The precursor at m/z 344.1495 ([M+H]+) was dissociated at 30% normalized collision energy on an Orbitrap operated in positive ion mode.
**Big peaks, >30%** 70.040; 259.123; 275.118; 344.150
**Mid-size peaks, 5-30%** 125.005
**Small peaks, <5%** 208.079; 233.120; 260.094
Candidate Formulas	C14H24F3NO3S (-2.0 ppm), C11H25N3O7S (+2.6 ppm), C20H17N5O (-3.2 ppm), C14H21F4NO4 (+4.5 ppm); 25 CHNOPSFCl formulas within 5 ppm
Formula	C20H17N5O
Fragments	275.118 C18H15N2O+, 259.123 C18H15N2+, 233.120 C17H15N+, 70.040 C2H4N3+
Smiles	CCc1ccc(-c2cc(C(=O)Nn3cnnc3)c3ccccc3n2)cc1
